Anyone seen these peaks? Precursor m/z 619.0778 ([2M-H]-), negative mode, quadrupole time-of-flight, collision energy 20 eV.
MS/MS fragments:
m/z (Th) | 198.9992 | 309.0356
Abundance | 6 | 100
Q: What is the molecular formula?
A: C13H11FN2O4S
Q: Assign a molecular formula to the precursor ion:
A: C26H21F2N4O8S2-
